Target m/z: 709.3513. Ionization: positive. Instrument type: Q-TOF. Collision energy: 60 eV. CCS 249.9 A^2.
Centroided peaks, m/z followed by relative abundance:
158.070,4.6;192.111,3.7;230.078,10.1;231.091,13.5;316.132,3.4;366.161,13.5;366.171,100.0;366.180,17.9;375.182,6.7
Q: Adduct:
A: [2M+Na]+
Q: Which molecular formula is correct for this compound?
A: C18H22FN5O
Q: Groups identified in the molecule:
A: aniline nitrogen, urea, benzene ring, aryl fluoride
Q: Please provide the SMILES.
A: CC(NC(=O)N1CCc2nccnc2C1)c1cc(F)ccc1N(C)C
